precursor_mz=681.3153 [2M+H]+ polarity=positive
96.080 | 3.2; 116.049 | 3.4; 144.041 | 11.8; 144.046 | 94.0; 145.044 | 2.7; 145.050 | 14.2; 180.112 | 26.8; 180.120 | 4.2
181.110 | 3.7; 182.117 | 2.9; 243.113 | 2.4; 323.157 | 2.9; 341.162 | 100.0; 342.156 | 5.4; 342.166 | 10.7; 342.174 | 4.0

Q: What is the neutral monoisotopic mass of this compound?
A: 340.1535
Q: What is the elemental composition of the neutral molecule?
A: C18H20N4O3
Q: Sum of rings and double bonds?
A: 11
Q: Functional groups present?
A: amide, alcohol, benzene ring, indole, piperidine
Q: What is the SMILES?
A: Cc1noc(CC2(O)CCCN(C(=O)c3cccc4cc[nH]c34)C2)n1
Q: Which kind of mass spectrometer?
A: Bruker timsTOF Pro 2
Q: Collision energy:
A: stepped 20/40/60 eV
Q: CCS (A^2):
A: 252.4
